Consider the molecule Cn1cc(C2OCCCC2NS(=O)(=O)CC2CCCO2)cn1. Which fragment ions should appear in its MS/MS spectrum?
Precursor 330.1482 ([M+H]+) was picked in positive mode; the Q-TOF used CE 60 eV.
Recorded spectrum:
ions = [(83.061, 0.07), (95.061, 1.00), (99.068, 0.14), (109.077, 0.27), (119.061, 0.13), (136.088, 0.19), (137.072, 0.16), (165.103, 0.08)]
